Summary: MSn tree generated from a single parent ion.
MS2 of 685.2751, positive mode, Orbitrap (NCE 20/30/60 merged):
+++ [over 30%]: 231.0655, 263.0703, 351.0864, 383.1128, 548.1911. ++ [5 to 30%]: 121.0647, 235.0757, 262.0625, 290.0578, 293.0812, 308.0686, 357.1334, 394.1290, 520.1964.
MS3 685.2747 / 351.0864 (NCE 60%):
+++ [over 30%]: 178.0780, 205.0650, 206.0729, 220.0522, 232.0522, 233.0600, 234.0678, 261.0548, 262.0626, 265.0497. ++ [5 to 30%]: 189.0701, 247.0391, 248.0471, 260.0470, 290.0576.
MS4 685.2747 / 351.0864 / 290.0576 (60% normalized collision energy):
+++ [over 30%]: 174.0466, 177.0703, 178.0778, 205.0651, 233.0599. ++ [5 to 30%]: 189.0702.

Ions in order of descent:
C38H41N2O10+, minus C18H26N2O4 gives C20H15O6+, minus C2H5O2 gives C18H10O4+
adduct	[M+H]+
formula	C38H40N2O10
smiles	COc1cc(C2c3c(cc(OC)c(O)c3OC)C=C(C(=O)NCCc3ccc(O)cc3)C2C(=O)NCCc2ccc(O)cc2)cc(OC)c1O
name	C38H40N2O10
